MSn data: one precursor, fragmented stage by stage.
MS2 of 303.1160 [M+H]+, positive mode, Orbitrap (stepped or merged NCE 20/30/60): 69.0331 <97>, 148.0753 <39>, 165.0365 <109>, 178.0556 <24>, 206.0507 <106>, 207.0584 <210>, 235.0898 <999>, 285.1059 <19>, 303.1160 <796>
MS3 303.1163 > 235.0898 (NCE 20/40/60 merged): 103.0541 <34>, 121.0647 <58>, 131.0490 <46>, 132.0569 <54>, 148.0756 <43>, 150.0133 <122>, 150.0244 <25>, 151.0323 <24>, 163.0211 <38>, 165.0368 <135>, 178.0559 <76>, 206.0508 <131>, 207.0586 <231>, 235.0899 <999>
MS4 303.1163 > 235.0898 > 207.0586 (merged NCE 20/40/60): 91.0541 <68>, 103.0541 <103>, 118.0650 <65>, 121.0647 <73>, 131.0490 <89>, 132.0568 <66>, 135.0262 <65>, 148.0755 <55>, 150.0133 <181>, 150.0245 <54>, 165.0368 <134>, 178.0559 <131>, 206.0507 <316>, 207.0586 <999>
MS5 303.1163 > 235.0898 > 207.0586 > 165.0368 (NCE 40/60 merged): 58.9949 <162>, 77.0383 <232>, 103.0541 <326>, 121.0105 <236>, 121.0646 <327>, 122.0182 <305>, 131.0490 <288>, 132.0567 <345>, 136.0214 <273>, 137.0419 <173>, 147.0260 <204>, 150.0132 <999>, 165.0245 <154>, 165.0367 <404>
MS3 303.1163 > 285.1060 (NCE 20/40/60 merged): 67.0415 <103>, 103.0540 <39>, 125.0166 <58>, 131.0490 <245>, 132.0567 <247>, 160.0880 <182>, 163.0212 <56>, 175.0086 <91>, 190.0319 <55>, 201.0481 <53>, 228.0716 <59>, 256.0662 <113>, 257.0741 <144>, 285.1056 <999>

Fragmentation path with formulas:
C16H19N2O2S+ -(C4H4O)-> C12H15N2OS+ -(C2H4)-> C10H11N2OS+ -(CH2N2)-> C9H9OS+
C16H19N2O2S+ -(H2O)-> C16H17N2OS+
What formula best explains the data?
C16H18N2O2S
Top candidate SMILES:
CCOc1ccc(-c2nc(NC(=O)C3CC3)sc2C)cc1
